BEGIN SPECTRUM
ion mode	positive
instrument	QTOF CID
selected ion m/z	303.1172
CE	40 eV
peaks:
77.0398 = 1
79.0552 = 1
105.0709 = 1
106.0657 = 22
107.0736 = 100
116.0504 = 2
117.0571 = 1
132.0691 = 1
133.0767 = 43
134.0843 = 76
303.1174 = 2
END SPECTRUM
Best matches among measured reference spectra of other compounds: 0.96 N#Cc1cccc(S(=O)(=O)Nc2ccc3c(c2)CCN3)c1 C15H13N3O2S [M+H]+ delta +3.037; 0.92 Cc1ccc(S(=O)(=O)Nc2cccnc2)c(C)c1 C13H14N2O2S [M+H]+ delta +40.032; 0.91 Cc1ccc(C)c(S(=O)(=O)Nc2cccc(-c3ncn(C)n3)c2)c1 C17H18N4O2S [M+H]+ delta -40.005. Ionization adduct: [M+H]+. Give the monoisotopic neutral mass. 302.1089. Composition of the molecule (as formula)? C16H18N2O2S. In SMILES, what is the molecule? Cc1ccc(C)c(S(=O)(=O)Nc2ccc3c(c2)CCN3)c1.
